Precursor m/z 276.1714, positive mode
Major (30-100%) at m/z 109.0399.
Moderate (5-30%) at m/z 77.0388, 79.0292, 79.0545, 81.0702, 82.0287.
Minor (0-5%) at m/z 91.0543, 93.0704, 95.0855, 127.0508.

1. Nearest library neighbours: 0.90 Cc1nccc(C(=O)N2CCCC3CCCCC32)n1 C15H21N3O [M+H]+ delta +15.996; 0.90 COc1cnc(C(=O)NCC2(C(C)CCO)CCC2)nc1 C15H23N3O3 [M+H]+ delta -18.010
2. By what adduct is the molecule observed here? [M+H]+
3. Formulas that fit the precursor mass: C15H21N3O2 (+2.7 ppm), C13H26NO3P (-3.3 ppm), C10H21F4N3O (+7.4 ppm); 9 CHNOPSFCl formulas within 10 ppm
4. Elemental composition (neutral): C15H21N3O2
5. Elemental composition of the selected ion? C15H22N3O2+
6. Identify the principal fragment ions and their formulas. 109.0399 C5H5N2O+; 81.0702 C6H9+; 79.0545 C6H7+; 79.0292 C4H3N2+; 77.0388 C6H5+
7. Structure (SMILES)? C1CCC12CN(C(=O)c1cncc(OC)n1)C2C(C)C
8. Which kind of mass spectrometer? Bruker timsTOF Pro 2
9. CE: 60 eV
10. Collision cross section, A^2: 164.7
